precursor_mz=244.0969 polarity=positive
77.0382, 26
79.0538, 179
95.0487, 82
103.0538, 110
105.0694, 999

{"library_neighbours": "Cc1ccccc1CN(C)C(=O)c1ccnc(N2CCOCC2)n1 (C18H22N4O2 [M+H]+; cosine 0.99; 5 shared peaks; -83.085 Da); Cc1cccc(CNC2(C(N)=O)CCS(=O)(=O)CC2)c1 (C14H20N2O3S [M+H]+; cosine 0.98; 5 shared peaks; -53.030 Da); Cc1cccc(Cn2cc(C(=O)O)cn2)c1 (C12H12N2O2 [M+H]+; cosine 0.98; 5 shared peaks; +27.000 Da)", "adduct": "[M+H]+", "formula": "C14H13NO3", "precursor_ion": "C14H14NO3+", "diagnostic_ions": "77.0382 = phenyl", "smiles": "Cc1cccc(Cn2cccc(C(=O)O)c2=O)c1", "instrument": "Orbitrap ID-X", "collision_energy": "60% (normalized)"}
